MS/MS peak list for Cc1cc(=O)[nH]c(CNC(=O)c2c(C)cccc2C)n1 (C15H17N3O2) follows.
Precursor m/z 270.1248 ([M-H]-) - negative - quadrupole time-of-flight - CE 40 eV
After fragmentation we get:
mz,intensity
81.045,2
82.029,3
109.040,100
130.066,2
136.051,24
138.067,19
164.047,42
185.108,6
252.115,6
270.126,15
Ion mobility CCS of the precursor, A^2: 170.6
